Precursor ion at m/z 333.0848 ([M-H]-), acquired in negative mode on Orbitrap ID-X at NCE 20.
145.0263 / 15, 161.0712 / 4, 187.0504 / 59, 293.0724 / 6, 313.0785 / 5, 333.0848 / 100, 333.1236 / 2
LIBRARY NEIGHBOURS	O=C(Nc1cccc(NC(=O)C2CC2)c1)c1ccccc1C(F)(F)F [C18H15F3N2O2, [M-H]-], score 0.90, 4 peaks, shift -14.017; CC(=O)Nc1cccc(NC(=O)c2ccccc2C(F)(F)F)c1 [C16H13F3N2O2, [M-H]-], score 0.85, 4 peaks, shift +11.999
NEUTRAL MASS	334.0929
FORMULA	C17H13F3N2O2
PRECURSOR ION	C17H12F3N2O2-
FRAGMENTS	313.0785 C17H11F2N2O2-, 293.0724 C17H10FN2O2-, 187.0504 C10H7N2O2-, 161.0712 C9H9N2O-, 145.0263 C7H4F3-
RDBE	11
SMILES	CN1C(=O)Cc2cc(NC(=O)c3ccccc3C(F)(F)F)ccc21
